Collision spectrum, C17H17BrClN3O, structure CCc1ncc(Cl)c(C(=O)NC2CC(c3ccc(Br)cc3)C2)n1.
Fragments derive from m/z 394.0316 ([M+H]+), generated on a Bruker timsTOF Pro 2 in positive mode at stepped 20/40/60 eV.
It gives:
over 30%: 143.0380 [C6H8ClN2+]	157.0532	184.0637 [C8H11ClN3+]	394.0338 [C17H18BrClN3O+]. 5 to 30%: 102.0129	148.0865 [C8H10N3+].
CCS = 200.3
